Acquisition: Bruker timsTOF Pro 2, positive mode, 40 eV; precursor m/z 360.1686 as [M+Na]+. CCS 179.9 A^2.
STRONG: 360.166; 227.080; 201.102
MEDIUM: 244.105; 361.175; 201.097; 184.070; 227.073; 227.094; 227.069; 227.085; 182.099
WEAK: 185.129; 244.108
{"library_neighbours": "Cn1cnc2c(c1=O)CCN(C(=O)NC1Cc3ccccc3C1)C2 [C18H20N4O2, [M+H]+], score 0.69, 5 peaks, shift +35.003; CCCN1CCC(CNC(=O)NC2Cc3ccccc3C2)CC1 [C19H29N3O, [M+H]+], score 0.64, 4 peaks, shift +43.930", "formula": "C20H23N3O2", "precursor_ion": "C20H23N3NaO2+", "groups": "amide; urea; benzene ring", "smiles": "CC(=O)Nc1cccc(C(C)NC(=O)NC2CCc3ccccc32)c1"}
